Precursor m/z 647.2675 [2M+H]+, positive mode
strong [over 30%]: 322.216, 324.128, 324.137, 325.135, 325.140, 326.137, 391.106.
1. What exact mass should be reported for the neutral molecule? 323.1288
2. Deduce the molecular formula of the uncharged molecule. C17H22ClNO3
3. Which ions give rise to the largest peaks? 324.137 C17H23ClNO3+
4. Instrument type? Bruker timsTOF Pro 2
5. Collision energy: 20 eV
6. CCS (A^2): 248.1
